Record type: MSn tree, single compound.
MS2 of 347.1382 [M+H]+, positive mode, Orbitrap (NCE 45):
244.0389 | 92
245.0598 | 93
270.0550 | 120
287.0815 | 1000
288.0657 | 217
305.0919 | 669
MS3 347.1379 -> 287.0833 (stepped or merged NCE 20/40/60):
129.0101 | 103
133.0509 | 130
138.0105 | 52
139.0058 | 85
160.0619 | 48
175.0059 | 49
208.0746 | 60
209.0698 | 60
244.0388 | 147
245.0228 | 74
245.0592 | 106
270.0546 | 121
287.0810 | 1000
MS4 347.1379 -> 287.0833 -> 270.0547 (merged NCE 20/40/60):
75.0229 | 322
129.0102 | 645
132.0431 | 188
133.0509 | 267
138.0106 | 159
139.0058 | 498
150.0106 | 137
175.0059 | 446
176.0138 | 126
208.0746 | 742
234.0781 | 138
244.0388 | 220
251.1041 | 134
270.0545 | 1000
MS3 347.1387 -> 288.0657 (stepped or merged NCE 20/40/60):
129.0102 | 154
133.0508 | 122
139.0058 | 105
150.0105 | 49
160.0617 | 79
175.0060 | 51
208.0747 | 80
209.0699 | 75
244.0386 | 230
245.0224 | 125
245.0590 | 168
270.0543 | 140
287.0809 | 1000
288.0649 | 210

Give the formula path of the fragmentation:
C16H20ClN6O+ -(C3H9N)-> C13H11ClN5O+
What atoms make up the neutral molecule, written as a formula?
C16H19ClN6O
Q: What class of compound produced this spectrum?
Purines and purine derivatives
Structure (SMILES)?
c1(Nc2nc(NCCO)nc3c2ncn3C(C)C)cccc(Cl)c1
